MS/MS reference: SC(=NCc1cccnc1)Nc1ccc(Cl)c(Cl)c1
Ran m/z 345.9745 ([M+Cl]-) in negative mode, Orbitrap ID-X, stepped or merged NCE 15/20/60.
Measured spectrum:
strong:
149.0173 [C7H5N2S-],309.9977 [C13H10Cl2N3S-]
medium:
159.9725 [C6H4Cl2N-]
